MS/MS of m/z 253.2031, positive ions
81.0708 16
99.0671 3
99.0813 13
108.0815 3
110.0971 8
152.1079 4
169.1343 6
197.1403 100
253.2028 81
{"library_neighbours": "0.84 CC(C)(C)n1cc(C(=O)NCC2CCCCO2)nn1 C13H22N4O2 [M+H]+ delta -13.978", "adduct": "[M+H]+", "candidate_formulas": "C10H25FN4O2 (-1.3 ppm), C13H24N4O (+3.2 ppm)", "formula": "C13H24N4O", "fragments": "197.1403 C9H17N4O+; 110.0971 C7H12N+; 99.0813 C6H11O+; 81.0708 C6H9+", "smiles": "C1(NCc2cn(C(C)(C)C)nn2)CCCOCC1", "instrument": "Bruker timsTOF Pro 2", "collision_energy": "20 eV", "ccs": "166.0"}
